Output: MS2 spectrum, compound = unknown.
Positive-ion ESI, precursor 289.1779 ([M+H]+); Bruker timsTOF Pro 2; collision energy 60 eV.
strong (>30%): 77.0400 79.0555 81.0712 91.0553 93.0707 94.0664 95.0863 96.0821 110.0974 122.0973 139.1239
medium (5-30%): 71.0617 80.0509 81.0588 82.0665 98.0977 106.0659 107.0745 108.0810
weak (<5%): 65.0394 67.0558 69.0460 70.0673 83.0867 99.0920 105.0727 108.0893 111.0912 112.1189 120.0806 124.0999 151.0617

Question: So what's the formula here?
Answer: C14H20N6O
Question: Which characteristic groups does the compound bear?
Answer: primary amine; tertiary amine; pyrrolidine
Question: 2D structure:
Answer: Cn1ccn2c(CN3CC(N)C4(CCC4)C3)nnc2c1=O
